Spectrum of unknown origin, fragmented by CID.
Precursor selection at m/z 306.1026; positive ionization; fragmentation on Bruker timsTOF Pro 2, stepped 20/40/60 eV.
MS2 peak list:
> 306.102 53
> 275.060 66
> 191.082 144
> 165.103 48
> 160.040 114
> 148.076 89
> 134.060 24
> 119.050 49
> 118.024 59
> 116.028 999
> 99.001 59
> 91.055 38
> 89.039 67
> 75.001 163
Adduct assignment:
[M+H]+
Give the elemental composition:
C13H15N5O2S
Output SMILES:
CNC(=O)c1cccc(CNC(=O)Nc2nnc(C)s2)c1
Best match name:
N-methyl-3-({[(5-methyl-1,3,4-thiadiazol-2-yl)carbamoyl]amino}methyl)benzamide
